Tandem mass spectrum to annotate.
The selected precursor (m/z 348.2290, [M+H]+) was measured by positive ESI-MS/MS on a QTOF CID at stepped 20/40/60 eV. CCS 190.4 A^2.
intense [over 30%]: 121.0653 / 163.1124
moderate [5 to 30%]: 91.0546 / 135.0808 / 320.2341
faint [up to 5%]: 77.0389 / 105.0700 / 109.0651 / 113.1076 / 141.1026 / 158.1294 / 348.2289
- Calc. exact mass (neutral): 347.2209
- Which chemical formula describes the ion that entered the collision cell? C19H30N3O3+
- Write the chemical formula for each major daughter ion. 320.2341 C18H30N3O2+, 163.1124 C11H15O+, 121.0653 C8H9O+, 91.0546 C7H7+, 77.0389 C6H5+
- Can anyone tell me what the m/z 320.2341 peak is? C18H30N3O2+
- Neutral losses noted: CO (carbon monoxide) to 320.2341
- Any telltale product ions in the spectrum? 91.0546 = benzyl/tropylium; 77.0389 = phenyl
- Formula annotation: C19H29N3O3
- IHD? 7
- Substructures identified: amide; lactam; methoxy; tertiary amine; benzene ring; piperazine
- Suggested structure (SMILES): N(C(=O)CN1CCNC(=O)C1CC)C(c1ccc(OC)cc1)C(C)C
